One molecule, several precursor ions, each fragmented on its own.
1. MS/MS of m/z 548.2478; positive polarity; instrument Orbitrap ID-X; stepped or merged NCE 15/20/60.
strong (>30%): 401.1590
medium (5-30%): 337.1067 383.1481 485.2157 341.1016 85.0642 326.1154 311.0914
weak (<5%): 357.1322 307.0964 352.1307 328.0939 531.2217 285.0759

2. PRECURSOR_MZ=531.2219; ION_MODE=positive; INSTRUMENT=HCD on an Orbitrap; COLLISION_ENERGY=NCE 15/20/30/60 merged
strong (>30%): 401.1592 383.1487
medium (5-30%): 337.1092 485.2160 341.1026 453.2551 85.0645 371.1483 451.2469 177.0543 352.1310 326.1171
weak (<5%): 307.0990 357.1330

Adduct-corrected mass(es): 530.2140 from 548.2478 as [M+NH4]+; 530.2146 from 531.2219 as [M+H]+.
1. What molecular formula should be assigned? C28H34O10
2. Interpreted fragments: from the [M+H]+ precursor, 485.2160 C27H33O8+; 401.1592 C22H25O7+; 383.1487 C22H23O6+; 371.1483 C21H23O6+; 85.0645 C5H9O+
3. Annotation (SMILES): CC1COc2c3c(cc4c2-c2c(cc(OC)c(OC)c2OC)C(OC(=O)C1(C)O)C(C)(O)C(C)C4)OCO3
4. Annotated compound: Gomisin D
